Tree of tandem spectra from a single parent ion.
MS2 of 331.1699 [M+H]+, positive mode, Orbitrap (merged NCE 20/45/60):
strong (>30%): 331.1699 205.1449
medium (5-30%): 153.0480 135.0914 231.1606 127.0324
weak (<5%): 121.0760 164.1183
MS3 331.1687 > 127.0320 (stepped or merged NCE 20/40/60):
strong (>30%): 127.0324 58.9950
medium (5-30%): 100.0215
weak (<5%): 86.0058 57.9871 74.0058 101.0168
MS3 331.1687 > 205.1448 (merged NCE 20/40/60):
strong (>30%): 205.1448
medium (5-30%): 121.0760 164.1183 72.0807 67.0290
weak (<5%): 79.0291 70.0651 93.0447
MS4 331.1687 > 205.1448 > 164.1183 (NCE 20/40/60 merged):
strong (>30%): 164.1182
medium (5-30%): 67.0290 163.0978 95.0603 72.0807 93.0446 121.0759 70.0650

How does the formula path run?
C16H23N6S+ -(C11H16N4)-> C5H7N2S+
C16H23N6S+ -(C5H6N2S)-> C11H17N4+ -(C2H3N)-> C9H14N3+
Q: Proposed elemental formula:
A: C16H22N6S
Q: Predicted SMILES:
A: Cc1nc(N2CCCC2)cc(N2CCN(c3nccs3)CC2)n1
